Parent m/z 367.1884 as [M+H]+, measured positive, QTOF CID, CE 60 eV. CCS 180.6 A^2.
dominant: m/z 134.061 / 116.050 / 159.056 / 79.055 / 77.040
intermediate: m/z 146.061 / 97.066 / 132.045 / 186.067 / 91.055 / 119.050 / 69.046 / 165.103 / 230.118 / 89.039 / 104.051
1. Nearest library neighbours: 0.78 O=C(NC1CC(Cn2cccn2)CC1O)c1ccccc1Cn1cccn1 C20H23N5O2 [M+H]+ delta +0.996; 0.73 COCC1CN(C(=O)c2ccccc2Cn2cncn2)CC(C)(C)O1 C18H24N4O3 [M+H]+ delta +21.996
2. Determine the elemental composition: C19H22N6O2
3. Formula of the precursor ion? C19H23N6O2+
4. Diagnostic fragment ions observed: 91.055 = benzyl/tropylium, 77.040 = phenyl
5. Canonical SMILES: C1(Cn2cccn2)CC(O)C(NC(=O)c2ccccc2Cn2cncn2)C1
